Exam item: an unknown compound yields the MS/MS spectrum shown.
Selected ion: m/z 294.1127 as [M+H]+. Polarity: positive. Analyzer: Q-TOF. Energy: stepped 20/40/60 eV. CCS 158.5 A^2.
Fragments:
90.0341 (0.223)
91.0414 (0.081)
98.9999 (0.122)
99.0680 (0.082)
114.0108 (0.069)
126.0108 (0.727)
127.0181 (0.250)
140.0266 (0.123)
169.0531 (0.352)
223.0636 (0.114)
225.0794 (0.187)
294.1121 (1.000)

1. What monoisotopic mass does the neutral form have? 293.1043
2. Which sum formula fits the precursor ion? C13H17ClN5O+
3. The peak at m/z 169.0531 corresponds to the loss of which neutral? C5H7N3O
4. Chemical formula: C13H16ClN5O
5. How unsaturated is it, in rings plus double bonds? 8
6. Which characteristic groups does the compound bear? tertiary amine; pyridine; morpholine; aryl chloride
7. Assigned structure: Clc1cccnc1CN1CCOC(Cn2ccnn2)C1
